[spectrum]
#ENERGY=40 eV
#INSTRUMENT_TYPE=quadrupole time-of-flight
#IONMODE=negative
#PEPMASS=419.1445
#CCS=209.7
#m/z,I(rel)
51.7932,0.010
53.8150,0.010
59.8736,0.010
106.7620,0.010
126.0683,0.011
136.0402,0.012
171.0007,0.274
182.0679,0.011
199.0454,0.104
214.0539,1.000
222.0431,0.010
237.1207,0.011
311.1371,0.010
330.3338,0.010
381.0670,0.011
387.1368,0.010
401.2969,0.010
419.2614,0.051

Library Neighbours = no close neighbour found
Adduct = [M-H]-
Formula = C21H25FN2O4S
Fragments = 214.0539 C9H12NO3S-
Groups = amide; sulfonamide; benzene ring; piperidine; aryl fluoride
Smiles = C(=O)(Nc1ccc(F)cc1)C1CCN(S(=O)(=O)c2ccc(OCCC)cc2)CC1
